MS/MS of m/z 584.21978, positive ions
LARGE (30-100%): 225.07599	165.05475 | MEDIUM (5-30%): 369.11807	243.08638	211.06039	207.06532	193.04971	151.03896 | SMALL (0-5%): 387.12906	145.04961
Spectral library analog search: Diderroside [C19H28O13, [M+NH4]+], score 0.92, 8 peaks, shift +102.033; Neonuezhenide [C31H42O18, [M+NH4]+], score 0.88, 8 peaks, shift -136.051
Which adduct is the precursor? [M+NH4]+
Neutral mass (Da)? 566.1847
Which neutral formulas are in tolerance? C16H36FN8O7PS2 (-1.9 ppm), C23H34O16 (+2.2 ppm), C27H28F2N8S2 (+2.3 ppm), C14H35F4N8O5PS2 (+2.5 ppm), C20H37F2N2O10PS (-2.7 ppm); 327 CHNOPSFCl formulas within 5 ppm
Suggest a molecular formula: C23H34O16
Note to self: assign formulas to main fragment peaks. 369.11807 C17H21O9+; 243.08638 C11H15O6+; 225.07599 C11H13O5+; 211.06039 C10H11O5+; 207.06532 C11H11O4+; 193.04971 C10H9O4+; 165.05475 C9H9O3+; 151.03896 C8H7O3+
Where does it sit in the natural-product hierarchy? Terpenoids; Monoterpenoids
Assigned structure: CC=C1C(OC2OC(CO)C(O)C(O)C2O)OC=C(C(=O)OC)C1CC(=O)OC1OC(CO)C(O)C(O)C1O
Annotated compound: Methyl glucooleoside
Instrument: Orbitrap ID-X
Which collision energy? NCE 20%
